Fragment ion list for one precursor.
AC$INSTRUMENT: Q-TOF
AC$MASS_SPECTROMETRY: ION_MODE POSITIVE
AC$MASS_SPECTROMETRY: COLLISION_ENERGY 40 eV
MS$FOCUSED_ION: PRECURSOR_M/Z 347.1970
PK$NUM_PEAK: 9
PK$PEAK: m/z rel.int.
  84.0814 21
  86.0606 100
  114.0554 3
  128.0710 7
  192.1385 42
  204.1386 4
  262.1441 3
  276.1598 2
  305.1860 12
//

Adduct [M+H]+ -> M = 347.1970 - 1.0073 = 346.1897 Da
Considering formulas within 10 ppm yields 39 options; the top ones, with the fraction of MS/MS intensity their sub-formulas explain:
C12H26N8O2S -0.6 ppm, 100%
C19H26N2O4 +1.3 ppm, 100%
C13H27N6O3P +4.3 ppm, 100%
C15H22N8O2 +9.1 ppm, 100%
Tie-break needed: C19H26N2O4 = C15H22N8O2 on fragment coverage. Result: C19H26N2O4 (+1.3 ppm, RDBE 8).
Given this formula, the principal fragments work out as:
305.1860 C17H25N2O3+, loss of ketene (C2H2O)
204.1386 C13H18NO+, loss of C6H9NO3
192.1385 C12H18NO+, loss of C7H9NO3
128.0710 C6H10NO2+, loss of C13H17NO2
86.0606 C4H8NO+, loss of C15H19NO3
84.0814 C5H10N+, loss of C14H17NO4; tetrahydropyridinium (piperidine type)
Bond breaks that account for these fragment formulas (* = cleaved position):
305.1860 *N1CCOC(C(=O)N2CCC(c3ccc(OC)cc3)CC2)C1
192.1385 *N1CCC(c2ccc(OC)cc2)CC1
128.0710 *C1CN(C(C)=O)CCO1
84.0814 *C1CCN(*)CC1
All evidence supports C19H26N2O4 with the connectivity COc1ccc(C2CCN(C(=O)C3CN(C(C)=O)CCO3)CC2)cc1.
